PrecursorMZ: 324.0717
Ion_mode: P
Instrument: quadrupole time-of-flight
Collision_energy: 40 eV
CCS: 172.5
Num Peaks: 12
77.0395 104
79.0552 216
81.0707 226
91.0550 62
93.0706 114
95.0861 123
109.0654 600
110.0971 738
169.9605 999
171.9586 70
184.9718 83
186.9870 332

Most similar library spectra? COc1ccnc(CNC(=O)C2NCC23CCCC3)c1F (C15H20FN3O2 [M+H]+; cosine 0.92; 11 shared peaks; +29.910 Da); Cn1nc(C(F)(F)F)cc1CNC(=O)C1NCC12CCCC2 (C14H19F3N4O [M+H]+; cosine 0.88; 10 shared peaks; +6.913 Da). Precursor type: [M+H]+. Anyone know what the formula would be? C14H18BrN3O. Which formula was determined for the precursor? C14H19BrN3O+. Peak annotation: 186.9870 C6H8BrN2+; 169.9605 C6H5BrN+; 110.0971 C7H12N+; 109.0654 C7H9O+; 95.0861 C7H11+; 93.0706 C7H9+; 81.0707 C6H9+; 79.0552 C6H7+. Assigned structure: c1(Br)ccc(CNC(=O)C2NCC23CCCC3)nc1.
